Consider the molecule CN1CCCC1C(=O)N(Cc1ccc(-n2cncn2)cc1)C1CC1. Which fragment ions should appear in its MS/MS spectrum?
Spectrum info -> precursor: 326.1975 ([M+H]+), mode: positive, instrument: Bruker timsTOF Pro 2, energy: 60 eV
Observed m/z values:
peaks <- data.frame(mass_to_charge = c(77.0388, 82.0656, 84.0811, 104.0500),
  intensity = c(2, 10, 100, 9),
  annotation = c("C6H5+", "C5H8N+", "C5H10N+", "C7H6N+"))
Ion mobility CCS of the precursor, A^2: 184.7
